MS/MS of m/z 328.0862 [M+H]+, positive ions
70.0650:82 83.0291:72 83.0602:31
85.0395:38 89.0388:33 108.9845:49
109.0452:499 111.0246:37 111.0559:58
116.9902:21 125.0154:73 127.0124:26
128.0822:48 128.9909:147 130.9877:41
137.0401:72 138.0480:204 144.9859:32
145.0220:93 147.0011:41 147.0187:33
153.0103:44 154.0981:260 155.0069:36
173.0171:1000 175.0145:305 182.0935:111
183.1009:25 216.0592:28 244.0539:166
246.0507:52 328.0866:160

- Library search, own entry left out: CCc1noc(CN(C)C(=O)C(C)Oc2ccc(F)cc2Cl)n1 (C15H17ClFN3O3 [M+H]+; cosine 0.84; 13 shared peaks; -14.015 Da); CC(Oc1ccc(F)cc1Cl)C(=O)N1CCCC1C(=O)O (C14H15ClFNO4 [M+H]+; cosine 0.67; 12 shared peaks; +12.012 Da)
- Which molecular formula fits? C14H15ClFN3O3
- Which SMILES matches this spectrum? c1(C(C)NC(=O)C(C)Oc2ccc(F)cc2Cl)nc(C)no1
- Instrument: Bruker timsTOF Pro 2
- Collision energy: stepped 20/40/60 eV
- CCS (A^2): 170.8
